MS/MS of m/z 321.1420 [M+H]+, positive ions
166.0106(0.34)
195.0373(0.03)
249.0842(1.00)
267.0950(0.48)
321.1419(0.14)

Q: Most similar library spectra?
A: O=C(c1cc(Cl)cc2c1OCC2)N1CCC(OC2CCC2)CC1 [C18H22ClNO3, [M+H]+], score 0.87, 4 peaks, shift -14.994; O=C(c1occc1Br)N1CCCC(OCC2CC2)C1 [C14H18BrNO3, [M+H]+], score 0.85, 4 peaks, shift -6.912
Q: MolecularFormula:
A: C17H18F2N2O2
Q: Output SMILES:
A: N#Cc1cc(F)c(C(=O)N2CCC(OC3CCC3)CC2)c(F)c1
Q: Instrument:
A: Bruker timsTOF Pro 2
Q: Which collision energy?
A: 20 eV
